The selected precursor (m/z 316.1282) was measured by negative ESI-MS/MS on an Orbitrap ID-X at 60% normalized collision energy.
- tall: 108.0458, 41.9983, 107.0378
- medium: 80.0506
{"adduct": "[M-H]-", "formula": "C14H18F3N3O2", "precursor_ion": "C14H17F3N3O2-", "fragments": "108.0458 C6H6NO-; 107.0378 C6H5NO-; 80.0506 C5H6N-; 41.9983 CNO-", "groups": "amide; tertiary amine; pyridine; piperidine; trifluoromethyl", "smiles": "Cn1cc(C(=O)NC2CCN(CC(F)(F)F)CC2)ccc1=O"}
